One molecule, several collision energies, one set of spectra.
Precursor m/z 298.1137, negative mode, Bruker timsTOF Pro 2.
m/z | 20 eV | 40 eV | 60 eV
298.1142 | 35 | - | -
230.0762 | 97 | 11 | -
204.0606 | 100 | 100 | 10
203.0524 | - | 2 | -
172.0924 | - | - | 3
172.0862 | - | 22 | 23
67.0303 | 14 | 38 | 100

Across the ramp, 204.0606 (C10H10N3S-) is the base peak at the low end and 67.0303 (C3H3N2-) at the high end.
Selected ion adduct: [M-H]-. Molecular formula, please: C15H17N5S. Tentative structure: CCc1ccc(-c2nnc(SCCn3ccnc3)[nH]2)cc1.
